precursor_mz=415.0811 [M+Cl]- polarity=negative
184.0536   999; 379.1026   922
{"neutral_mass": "380.1119", "formula": "C17H18F2N4O2S", "smiles": "O=C(Nc1nnc(C2CCOCC2)s1)NC1CC1c1c(F)cccc1F", "instrument": "Orbitrap ID-X", "collision_energy": "20% (normalized)"}
